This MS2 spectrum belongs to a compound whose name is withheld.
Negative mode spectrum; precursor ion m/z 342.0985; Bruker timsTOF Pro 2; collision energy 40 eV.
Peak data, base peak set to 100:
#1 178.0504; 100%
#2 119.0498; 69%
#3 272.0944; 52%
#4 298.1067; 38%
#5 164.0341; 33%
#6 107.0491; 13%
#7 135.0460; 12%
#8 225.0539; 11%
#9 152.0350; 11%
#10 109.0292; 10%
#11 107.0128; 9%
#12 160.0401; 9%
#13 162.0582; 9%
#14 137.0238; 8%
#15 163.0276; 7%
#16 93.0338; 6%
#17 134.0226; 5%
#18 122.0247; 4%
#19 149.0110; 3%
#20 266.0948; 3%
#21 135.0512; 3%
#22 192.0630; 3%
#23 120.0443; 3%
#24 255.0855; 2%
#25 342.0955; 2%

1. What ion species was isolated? [M-H]-
2. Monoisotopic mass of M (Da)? 343.1056
3. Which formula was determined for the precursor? C18H16NO6-
4. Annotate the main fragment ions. 272.0944 C15H14NO4-; 178.0504 C9H8NO3-; 119.0498 C8H7O-
5. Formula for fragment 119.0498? C8H7O-
6. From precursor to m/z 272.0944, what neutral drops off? C3H2O2
7. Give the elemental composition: C18H17NO6
8. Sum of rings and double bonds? 11
9. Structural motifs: carboxylic acid; amide; phenol; benzene ring
10. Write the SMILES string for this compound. O=C(NC(Cc1ccc(O)cc1)C(=O)O)c1ccc2c(c1)OCCO2
